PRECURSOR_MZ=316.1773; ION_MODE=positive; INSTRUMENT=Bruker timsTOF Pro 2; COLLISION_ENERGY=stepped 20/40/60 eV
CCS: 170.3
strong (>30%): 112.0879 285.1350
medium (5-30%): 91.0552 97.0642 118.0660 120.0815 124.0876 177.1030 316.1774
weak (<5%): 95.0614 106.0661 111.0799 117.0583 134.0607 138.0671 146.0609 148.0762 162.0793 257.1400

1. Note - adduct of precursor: [M+H]+
2. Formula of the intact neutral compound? C16H21N5O2
3. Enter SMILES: CNC(=O)c1cccc(NCC(=O)Nc2cc(C)nn2C)c1C
